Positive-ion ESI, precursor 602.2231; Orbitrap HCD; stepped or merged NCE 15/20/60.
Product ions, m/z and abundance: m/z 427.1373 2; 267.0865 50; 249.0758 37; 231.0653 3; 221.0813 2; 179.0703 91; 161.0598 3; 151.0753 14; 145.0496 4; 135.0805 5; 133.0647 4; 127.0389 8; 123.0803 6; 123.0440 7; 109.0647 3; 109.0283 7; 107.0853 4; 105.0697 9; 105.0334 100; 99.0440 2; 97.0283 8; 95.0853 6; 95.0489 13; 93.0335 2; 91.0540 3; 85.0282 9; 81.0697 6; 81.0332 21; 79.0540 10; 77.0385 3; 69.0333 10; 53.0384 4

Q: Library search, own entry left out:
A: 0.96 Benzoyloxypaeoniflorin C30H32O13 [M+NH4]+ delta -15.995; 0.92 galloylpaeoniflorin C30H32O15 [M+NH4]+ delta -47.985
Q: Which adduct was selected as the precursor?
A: [M+NH4]+
Q: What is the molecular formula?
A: C30H32O12
Q: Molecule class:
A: Terpene glycosides
Q: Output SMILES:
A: CC12CC3(O)OC(O1)C1(COC(=O)c4ccccc4)C3CC21OC1OC(COC(=O)c2ccccc2)C(O)C(O)C1O
Q: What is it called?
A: Benzoylpaeoniflorin
Q: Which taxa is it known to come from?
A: Paeonia lactiflora, Paeonia emodi and 6 more
